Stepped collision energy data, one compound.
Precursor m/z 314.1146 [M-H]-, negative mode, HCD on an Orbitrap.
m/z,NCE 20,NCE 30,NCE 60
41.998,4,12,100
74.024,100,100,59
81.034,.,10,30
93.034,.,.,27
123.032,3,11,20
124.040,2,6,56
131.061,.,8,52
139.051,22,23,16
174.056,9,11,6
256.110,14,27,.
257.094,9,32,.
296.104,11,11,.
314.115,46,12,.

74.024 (C2H4NO2-) dominates at low energy and 41.998 (CNO-) at high energy.
Question: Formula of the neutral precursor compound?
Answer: C16H17N3O4
Question: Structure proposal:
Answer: CC(=NNC(=O)c1ccoc1C)c1ccccc1OCC(N)=O
